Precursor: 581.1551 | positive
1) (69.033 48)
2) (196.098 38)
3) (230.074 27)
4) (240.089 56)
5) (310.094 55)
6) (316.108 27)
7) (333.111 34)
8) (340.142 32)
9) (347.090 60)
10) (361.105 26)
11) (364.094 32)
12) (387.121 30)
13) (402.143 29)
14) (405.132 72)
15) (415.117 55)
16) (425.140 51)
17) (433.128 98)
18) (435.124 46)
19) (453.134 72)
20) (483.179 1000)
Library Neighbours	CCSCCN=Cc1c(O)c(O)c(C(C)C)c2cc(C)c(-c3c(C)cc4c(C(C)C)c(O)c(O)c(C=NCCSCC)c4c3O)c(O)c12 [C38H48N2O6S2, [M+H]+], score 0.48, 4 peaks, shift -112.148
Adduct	[M+H]+
Neutral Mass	580.1483
Candidate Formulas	C33H23ClF2N4O2 (+0.1 ppm), C23H26FN6O9P (-0.8 ppm), C36H27F3S2 (-4.8 ppm); 426 CHNOPSFCl formulas within 5 ppm
Formula	C23H26FN6O9P
Precursor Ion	C23H27FN6O9P+
Class	Benzenoids > Benzene and substituted derivatives > Aniline and substituted anilines
Smiles	COc1cc(Nc2ncc(F)c(Nc3ccc4c(n3)N(COP(=O)(O)O)C(=O)C(C)(C)O4)n2)cc(OC)c1OC
Name	Fostamatinib
Instrument	Orbitrap ID-X
Collision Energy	merged NCE 15/20/60
